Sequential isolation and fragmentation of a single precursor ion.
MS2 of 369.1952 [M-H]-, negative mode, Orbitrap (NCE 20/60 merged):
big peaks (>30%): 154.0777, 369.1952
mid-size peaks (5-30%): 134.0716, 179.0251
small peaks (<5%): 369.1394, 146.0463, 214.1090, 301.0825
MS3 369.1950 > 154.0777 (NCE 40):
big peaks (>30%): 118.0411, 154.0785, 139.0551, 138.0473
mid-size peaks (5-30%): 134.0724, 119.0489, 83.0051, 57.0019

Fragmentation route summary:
C18H22FN8- -(C11H13N5)-> C7H9FN3-
formula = C18H23FN8
smiles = CCc1ncnc(N(C)CC2CCN(c3ncnc4nc[nH]c34)CC2)c1F
